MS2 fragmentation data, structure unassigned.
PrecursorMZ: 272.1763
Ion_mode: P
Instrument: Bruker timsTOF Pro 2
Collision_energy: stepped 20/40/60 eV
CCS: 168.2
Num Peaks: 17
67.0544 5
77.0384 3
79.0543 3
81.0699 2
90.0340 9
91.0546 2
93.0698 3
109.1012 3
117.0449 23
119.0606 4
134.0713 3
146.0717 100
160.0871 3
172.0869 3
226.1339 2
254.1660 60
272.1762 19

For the [M+H]+ case the neutral comes to 272.1763 - 1.0073 = 271.1690 Da.
8 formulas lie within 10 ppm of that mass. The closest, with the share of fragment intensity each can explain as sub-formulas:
C16H21N3O +2.1 ppm, 100%
C13H22FN3O2 -2.1 ppm, 10%
C9H18FN9 +7.8 ppm, 19%
Flag: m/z 254.1660 has no C9H18FN9-derived formula; C16H21N3O gives C16H20N3+.
The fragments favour C16H21N3O (+2.1 ppm; RDBE 8).
Main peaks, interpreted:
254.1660 C16H20N3+, loss of water (H2O)
146.0717 C8H8N3+, loss of C8H14O
119.0606 C7H7N2+, loss of C9H15NO
117.0449 C7H5N2+, loss of C9H17NO
109.1012 C8H13+, loss of C8H9N3O
93.0698 C7H9+, loss of C9H13N3O
90.0340 C6H4N+, loss of C10H18N2O
77.0384 C6H5+, loss of C10H17N3O
67.0544 C5H7+, loss of C11H15N3O
Product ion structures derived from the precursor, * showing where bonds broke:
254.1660 *C12CCCCC1CN(c1ccc(C#N)c(C)n1)CC2
119.0606 *c1ccc(C#N)c(C)n1
117.0449 *c1ccc(C#N)c(C)n1
90.0340 *c1ccc(*)c(C)n1
Match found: C16H21N3O / Cc1nc(N2CCC3(O)CCCCC3C2)ccc1C#N
